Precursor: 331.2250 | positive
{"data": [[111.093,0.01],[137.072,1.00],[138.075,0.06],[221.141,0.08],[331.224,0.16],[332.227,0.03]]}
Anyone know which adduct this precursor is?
[M+H]+
What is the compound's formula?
C17H26N6O
Which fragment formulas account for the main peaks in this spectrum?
221.141 C11H17N4O+, 137.072 C7H9N2O+
What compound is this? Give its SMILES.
Cc1nn(C)c(C)c1C(=O)N1CCCCC1c1n[nH]c(C(C)C)n1
MS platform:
Bruker timsTOF Pro 2
Which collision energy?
20 eV
CCS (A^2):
180.5
